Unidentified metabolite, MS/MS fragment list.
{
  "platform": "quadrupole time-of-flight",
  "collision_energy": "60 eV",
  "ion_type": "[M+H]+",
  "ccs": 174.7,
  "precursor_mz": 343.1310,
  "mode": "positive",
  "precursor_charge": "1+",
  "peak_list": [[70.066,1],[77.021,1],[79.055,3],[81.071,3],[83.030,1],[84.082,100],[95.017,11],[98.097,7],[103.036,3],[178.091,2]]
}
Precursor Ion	C13H22F3N2O3S+
Diagnostic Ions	84.082 = tetrahydropyridinium (piperidine type)
Formula	C13H21F3N2O3S
Rdbe	3
Smiles	C1CCN(C(=O)NC2CC(C(F)(F)F)C2)C(CS(C)(=O)=O)C1
